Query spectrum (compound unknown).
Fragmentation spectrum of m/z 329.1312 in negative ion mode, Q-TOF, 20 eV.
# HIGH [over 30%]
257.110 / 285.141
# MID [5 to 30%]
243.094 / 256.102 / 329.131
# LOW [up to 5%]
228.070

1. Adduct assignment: [M-H]-
2. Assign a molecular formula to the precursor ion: C18H18FN2O3-
3. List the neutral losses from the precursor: CO2 (carbon dioxide) to 285.141
4. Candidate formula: C18H19FN2O3
5. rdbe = 10
6. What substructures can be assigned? carboxylic acid; benzene ring; pyrimidine; aryl fluoride
7. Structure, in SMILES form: CCOc1ccc(C=Cc2ncc(C(=O)O)c(C(C)C)n2)cc1F
